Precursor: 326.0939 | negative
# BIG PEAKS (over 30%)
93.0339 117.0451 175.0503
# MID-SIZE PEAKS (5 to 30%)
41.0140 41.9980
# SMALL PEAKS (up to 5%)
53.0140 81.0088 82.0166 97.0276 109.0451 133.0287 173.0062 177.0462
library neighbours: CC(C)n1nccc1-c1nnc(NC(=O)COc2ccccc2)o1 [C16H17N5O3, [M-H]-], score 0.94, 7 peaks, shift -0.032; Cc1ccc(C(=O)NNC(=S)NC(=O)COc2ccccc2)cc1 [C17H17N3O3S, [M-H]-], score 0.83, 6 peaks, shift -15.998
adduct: [M-H]-
formula: C17H14FN3O3
precursor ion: C17H13FN3O3-
fragments: 93.0339 C6H5O-; 82.0166 C3H2N2O-; 81.0088 C3HN2O-; 41.9980 CNO-; 41.0140 CHN2-
smiles: O=C(COc1ccccc1)Nc1nnc(Cc2ccc(F)cc2)o1
instrument: Orbitrap ID-X
collision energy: NCE 60
